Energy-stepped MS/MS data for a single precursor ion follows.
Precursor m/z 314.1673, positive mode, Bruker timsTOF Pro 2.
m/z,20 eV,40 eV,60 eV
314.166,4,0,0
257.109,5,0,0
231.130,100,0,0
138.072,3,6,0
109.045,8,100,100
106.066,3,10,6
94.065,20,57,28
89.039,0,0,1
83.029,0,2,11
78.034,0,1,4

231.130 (C14H16FN2+) dominates at low energy and 109.045 (C7H6F+) at high energy.
{"adduct": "[M+H]+", "fragments": "231.130 C14H16FN2+, 109.045 C7H6F+, 94.065 C6H8N+", "formula": "C18H20FN3O", "name": "3-cyclopropyl-1-[(4-fluorophenyl)methyl]-1-[2-(pyridin-2-yl)ethyl]urea", "smiles": "O=C(NC1CC1)N(CCc1ccccn1)Cc1ccc(F)cc1"}
